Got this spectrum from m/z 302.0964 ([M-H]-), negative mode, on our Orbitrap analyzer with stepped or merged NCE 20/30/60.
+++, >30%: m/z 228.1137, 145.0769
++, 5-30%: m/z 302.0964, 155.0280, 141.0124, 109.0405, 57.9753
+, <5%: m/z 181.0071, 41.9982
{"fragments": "141.0124 C5H5N2OS-; 109.0405 C5H5N2O-; 57.9753 CNS-", "diagnostic_ions": "41.9982 = cyanate", "formula": "C15H17N3O2S", "rdbe": "9", "smiles": "Cc1ccc(C)c(NC(=O)CSc2nc(=O)cc(C)[nH]2)c1"}
